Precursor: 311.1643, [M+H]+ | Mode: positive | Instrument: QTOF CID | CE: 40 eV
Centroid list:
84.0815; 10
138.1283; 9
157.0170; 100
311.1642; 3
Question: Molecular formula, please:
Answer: C15H23ClN4O
Question: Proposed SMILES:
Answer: c1(C)c(Cl)c(C(=O)N2CCCCC2C2CCNC2)nn1C
